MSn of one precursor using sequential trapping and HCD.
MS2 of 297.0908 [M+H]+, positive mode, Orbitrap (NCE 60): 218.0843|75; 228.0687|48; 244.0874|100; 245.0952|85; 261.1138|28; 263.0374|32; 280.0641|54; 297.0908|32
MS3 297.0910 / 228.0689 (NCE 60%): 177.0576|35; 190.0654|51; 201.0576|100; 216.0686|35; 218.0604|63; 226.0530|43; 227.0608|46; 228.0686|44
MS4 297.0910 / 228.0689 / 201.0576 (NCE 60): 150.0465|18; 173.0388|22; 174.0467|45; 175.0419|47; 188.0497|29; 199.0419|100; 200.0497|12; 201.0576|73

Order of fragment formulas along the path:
C16H14ClN4+, minus ClH6N2 gives C16H8N2+, minus CHN gives C15H7N+
formula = C16H13ClN4
smiles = c1(-c2ccc(Cl)cc2)cc(-c2ccc(N)nc2)cnc1N
